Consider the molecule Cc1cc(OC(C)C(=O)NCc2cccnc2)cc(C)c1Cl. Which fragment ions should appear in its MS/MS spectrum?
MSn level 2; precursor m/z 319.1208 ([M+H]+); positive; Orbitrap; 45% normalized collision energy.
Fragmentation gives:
mz=107.061, relInt=100.0
mz=106.065, relInt=23.4
mz=164.095, relInt=12.3
mz=92.050, relInt=8.9
mz=183.058, relInt=6.3
mz=109.076, relInt=4.3
mz=135.092, relInt=3.9
mz=163.087, relInt=3.8
